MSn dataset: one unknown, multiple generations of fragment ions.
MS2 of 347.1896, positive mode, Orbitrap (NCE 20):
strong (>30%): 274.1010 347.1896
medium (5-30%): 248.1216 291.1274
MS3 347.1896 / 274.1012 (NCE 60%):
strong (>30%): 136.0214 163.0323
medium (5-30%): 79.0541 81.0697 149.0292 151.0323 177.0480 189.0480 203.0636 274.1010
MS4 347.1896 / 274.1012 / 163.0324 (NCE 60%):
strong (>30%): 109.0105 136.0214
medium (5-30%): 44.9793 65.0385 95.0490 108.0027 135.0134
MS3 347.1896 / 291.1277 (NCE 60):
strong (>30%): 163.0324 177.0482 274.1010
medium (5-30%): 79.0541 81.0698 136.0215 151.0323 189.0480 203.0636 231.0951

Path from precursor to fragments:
C18H27N4OS+, minus C4H11N gives C14H16N3OS+, minus C6H9NO gives C8H7N2S+
C18H27N4OS+, minus C4H8 gives C14H19N4OS+
Q: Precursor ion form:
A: [M+H]+
Q: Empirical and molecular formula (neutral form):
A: C18H26N4OS
Q: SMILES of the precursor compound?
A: CC(C)(C)NC(=O)NCC1CCN(c2nc3ccccc3s2)CC1
